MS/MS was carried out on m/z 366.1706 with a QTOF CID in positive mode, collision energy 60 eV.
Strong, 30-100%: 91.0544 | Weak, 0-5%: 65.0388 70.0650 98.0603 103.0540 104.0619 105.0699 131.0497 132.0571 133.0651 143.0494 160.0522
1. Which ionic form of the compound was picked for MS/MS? [M+H]+
2. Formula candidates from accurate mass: C22H23NO4 (+1.7 ppm), C11H26ClF2N5O4 (-2.2 ppm), C13H26F3NO7 (-7.7 ppm); 62 CHNOPSFCl formulas within 10 ppm
3. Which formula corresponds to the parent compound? C22H23NO4
4. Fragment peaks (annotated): 131.0497 C9H7O+; 91.0544 C7H7+; 65.0388 C5H5+
5. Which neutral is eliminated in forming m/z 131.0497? C13H17NO3
6. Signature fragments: 91.0544 = benzyl/tropylium
7. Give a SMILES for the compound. O=C(O)C1CCN(C(=O)C2CC2c2ccc(OCc3ccccc3)cc2)C1
